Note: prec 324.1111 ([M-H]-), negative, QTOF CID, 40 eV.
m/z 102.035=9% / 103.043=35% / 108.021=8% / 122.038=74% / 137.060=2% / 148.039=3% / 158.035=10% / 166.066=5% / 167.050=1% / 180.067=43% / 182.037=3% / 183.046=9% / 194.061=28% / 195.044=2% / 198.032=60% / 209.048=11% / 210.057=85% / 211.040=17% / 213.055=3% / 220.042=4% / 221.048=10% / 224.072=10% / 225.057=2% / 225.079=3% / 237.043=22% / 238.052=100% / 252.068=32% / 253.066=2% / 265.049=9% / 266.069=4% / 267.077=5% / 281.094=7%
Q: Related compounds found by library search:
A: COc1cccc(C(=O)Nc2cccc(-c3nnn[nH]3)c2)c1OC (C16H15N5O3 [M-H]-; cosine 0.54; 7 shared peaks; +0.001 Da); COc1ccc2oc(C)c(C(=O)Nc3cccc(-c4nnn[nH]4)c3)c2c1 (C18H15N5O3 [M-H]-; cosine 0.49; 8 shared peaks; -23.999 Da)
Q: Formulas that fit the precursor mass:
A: C16H15N5O3 (+2.7 ppm), C8H19F4N5O2S (-3.6 ppm), C15H19NO7 (+6.8 ppm), C9H20FN7OS2 (+8.9 ppm); 43 CHNOPSFCl formulas within 10 ppm
Q: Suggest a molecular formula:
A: C16H15N5O3
Q: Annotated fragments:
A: 266.069 C13H8N5O2-; 238.052 C14H8NO3-; 224.072 C14H10NO2-; 210.057 C13H8NO2-; 194.061 C13H8NO-; 180.067 C9H10NO3-; 103.043 C7H5N-; 102.035 C7H4N-
Q: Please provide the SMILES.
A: COc1cc(OC)cc(C(=O)Nc2cccc(-c3nnn[nH]3)c2)c1
